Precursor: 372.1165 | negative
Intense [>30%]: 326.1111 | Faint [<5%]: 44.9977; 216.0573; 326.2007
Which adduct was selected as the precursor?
[M+HCOO]-
What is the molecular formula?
C18H15F2N3O
Proposed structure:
Cc1ccc(F)cc1C(=O)NCc1ccc(-n2ccnc2)c(F)c1
MS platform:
Orbitrap ID-X
Energy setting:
NCE 20
